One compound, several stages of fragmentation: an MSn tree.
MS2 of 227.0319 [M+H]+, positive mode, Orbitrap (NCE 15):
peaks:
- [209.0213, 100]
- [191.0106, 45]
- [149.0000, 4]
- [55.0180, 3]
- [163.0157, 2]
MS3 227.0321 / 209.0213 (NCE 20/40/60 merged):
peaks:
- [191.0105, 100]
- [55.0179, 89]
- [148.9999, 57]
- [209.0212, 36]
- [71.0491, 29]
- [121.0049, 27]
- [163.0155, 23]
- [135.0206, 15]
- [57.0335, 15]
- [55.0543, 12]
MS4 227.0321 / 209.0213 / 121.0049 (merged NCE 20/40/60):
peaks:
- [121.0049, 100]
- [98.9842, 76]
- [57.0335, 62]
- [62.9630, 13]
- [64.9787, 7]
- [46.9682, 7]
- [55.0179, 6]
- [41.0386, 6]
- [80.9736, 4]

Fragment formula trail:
C6H12O7P+, minus H2O gives C6H10O6P+, minus C3H4O3 gives C3H6O3P+
Q: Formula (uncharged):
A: C6H11O7P
Q: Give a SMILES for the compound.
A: O=C(O)CCC(CP(=O)(O)O)C(=O)O
